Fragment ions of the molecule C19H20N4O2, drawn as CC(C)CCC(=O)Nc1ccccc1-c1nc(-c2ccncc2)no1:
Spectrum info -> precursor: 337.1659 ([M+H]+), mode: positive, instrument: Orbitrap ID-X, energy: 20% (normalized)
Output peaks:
m/z=94.0646, I=0.02 / m/z=112.1115, I=0.08 / m/z=138.0544, I=0.04 / m/z=142.0858, I=0.03 / m/z=174.1274, I=0.04 / m/z=217.1332, I=0.04 / m/z=223.0536, I=0.03 / m/z=337.1655, I=1.00
